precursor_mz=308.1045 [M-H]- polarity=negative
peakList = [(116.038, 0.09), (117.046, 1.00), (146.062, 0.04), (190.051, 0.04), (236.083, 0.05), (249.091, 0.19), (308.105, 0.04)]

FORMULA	C17H15N3O3
FRAGMENTS	236.083 C14H10N3O-; 190.051 C10H8NO3-; 146.062 C9H8NO-; 117.046 C7H5N2-; 116.038 C7H4N2-
RDBE	12
SMILES	O=C(O)CCc1ccc(NC(=O)c2cccc3cn[nH]c23)cc1
INSTRUMENT	Bruker timsTOF Pro 2
COLLISION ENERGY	40 eV
CCS	178.3
